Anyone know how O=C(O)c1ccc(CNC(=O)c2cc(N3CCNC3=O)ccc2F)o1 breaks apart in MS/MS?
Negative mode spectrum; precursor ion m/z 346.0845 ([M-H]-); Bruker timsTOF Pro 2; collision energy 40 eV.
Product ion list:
Ion at 116.050, int. 0.24 [C8H6N-]
Ion at 120.046, int. 0.03 [C7H6NO-]
Ion at 131.061, int. 0.54 [C8H7N2-]
Ion at 134.041, int. 0.27 [C8H5FN-]
Ion at 136.057, int. 0.43 [C8H7FN-]
Ion at 151.068, int. 1.00 [C8H8FN2-]
Ion at 159.055, int. 0.34 [C9H7N2O-]
Ion at 179.063, int. 0.33 [C9H8FN2O-]
Ion at 211.053, int. 0.02
Ion at 211.087, int. 0.04
Ion at 212.057, int. 0.07
Ion at 212.062, int. 0.07
Ion at 213.070, int. 0.06
Ion at 231.090, int. 0.07
Ion at 237.063, int. 0.04
Ion at 253.060, int. 0.07 [C14H9N2O3-]
Ion at 254.095, int. 0.07
Ion at 259.092, int. 0.09
